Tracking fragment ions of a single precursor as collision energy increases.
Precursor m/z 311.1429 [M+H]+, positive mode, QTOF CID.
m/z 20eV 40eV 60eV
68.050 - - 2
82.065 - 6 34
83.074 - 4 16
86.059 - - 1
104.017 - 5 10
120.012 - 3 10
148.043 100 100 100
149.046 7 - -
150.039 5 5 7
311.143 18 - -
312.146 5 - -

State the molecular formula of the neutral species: C15H22N2O3S
Structure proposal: Cc1cc(C)c(NC(=O)CN2CCS(=O)(=O)CC2)c(C)c1
